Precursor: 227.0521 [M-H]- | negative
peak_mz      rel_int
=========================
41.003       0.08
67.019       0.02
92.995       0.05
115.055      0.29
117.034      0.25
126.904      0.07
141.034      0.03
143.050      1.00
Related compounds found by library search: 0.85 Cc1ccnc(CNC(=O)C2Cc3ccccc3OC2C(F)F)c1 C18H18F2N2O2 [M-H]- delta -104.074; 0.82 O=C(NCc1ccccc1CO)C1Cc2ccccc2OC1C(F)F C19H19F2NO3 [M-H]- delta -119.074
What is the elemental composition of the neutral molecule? C11H10F2O3
Major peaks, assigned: 143.050 C10H7O-; 117.034 C8H5O-; 115.055 C9H7-
Candidate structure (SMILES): O=C(O)C1Cc2ccccc2OC1C(F)F
Instrument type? Orbitrap ID-X
Which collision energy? 60% (normalized)
